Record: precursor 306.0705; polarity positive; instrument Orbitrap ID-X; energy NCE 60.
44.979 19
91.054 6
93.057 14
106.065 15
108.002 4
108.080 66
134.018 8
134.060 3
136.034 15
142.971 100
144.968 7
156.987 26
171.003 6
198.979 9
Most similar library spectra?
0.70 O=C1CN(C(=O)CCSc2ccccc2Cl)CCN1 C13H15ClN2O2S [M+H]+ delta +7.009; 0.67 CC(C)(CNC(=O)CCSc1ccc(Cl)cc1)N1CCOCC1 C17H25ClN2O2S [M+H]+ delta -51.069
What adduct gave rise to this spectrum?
[M+H]+
Give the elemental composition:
C16H16ClNOS
Assign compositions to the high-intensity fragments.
156.987 C7H6ClS+, 142.971 C6H4ClS+, 136.034 C8H8S+, 108.080 C7H10N+, 44.979 CHS+
Please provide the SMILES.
Cc1ccc(NC(=O)CCSc2ccc(Cl)cc2)cc1
Molecule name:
3-[(4-chlorophenyl)sulfanyl]-N-(4-methylphenyl)propanamide
